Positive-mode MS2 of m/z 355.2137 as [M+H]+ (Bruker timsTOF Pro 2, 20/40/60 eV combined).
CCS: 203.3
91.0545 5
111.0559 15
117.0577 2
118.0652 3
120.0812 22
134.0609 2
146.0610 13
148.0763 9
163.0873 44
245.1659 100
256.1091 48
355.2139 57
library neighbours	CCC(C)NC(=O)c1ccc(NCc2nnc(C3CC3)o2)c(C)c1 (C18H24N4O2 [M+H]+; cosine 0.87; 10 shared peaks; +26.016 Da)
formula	C20H26N4O2
fragments	256.1091 C14H14N3O2+, 245.1659 C15H21N2O+, 163.0873 C9H11N2O+, 148.0763 C9H10NO+, 146.0610 C9H8NO+, 120.0812 C8H10N+, 111.0559 C5H7N2O+, 91.0545 C7H7+
groups	amide; aniline nitrogen; benzene ring
smiles	Cc1cc(C(=O)NC2CCCCC2)ccc1NCc1nnc(C2CC2)o1
